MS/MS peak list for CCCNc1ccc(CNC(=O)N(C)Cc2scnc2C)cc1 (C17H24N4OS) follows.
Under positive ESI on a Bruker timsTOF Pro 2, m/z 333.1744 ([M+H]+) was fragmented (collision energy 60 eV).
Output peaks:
<peaks>
77.0392,5 (C6H5+);
79.0546,4 (C6H7+);
85.0109,2;
94.0650,2 (C6H8N+);
100.0223,16 (C4H6NS+);
106.0657,100 (C7H8N+);
112.0221,12 (C5H6NS+);
118.0655,2 (C8H8N+);
119.0734,12 (C8H9N+);
148.1129,43 (C10H14N+);
149.0719,2 (C8H9N2O+)
</peaks>
CCS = 178.1
